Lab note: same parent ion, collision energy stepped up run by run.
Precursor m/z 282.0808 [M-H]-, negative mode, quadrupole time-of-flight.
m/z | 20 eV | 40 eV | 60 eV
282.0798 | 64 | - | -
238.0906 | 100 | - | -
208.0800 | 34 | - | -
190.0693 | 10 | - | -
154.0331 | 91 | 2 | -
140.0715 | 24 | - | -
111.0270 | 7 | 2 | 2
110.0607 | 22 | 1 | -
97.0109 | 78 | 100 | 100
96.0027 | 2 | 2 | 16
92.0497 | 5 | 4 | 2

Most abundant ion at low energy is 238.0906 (C12H16NO2S-); at high energy it is 97.0109 (C5H5S-).
{"fragments": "238.0906 C12H16NO2S-; 208.0800 C11H14NOS-; 154.0331 C7H8NOS-; 140.0715 C7H10NO2-; 110.0607 C6H8NO-; 97.0109 C5H5S-; 96.0027 C5H4S-", "formula": "C13H17NO4S", "smiles": "c1cc(C(=O)N(CC(=O)O)C2CCOCC2)sc1C"}
